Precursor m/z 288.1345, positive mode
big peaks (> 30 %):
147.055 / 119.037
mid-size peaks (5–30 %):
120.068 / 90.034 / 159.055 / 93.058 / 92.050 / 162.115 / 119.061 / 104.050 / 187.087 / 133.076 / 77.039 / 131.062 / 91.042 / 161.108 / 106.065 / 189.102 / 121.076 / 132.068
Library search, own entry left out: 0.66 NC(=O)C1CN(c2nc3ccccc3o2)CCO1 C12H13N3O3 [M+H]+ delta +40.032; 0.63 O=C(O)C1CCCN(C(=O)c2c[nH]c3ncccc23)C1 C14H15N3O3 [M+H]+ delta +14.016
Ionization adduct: [M+H]+
Which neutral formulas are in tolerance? C15H17N3O3 (+0.8 ppm), C8H23ClN5O2P (-2.0 ppm), C9H18N7O2P (+4.4 ppm); 28 CHNOPSFCl formulas within 10 ppm
Which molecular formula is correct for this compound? C15H17N3O3
Degree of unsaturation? 9
Structural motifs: amide, alcohol, aniline nitrogen, benzene ring, pyrrolidine
Proposed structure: O=C(Nc1cccc(N2CCCC2)c1)c1cc(CO)on1
Name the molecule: 5-(hydroxymethyl)-N-[3-(pyrrolidin-1-yl)phenyl]-1,2-oxazole-3-carboxamide
Instrument: Bruker timsTOF Pro 2
Energy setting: 60 eV
CCS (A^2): 175.9
